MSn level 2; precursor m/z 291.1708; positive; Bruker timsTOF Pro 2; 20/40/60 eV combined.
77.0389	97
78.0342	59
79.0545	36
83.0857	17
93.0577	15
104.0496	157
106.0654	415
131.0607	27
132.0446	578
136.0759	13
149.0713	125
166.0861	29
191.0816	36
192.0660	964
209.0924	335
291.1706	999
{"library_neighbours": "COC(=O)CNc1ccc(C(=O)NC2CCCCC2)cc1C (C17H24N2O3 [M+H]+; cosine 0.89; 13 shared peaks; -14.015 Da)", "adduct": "[M+H]+", "formula": "C16H22N2O3", "rdbe": "7", "smiles": "COC(=O)CNc1ccc(C(=O)NC2CCCCC2)cc1", "name": "methyl 2-{[4-(cyclohexylcarbamoyl)phenyl]amino}acetate"}
